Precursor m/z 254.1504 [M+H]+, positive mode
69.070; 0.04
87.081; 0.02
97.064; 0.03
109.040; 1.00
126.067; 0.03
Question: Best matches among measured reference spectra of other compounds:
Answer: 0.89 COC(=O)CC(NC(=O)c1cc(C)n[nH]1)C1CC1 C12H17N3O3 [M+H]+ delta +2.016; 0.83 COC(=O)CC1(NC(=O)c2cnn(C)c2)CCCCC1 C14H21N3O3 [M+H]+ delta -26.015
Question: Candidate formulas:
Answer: C12H19N3O3 (+1.9 ppm), C10H24NO4P (-4.6 ppm), C7H20ClN7O (+5.3 ppm), C10H16FN7 (-7.9 ppm); 9 CHNOPSFCl formulas within 10 ppm
Question: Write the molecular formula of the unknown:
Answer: C12H19N3O3
Question: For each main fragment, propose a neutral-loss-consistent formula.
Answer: 109.040 C5H5N2O+, 97.064 C6H9O+, 69.070 C5H9+
Question: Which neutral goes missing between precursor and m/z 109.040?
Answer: C7H15NO2
Question: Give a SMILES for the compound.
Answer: c1(C)cc(C(=O)NC(C)(CC)CC(=O)OC)[nH]n1
Question: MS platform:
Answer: Bruker timsTOF Pro 2
Question: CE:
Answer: 40 eV
Question: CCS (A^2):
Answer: 155.7
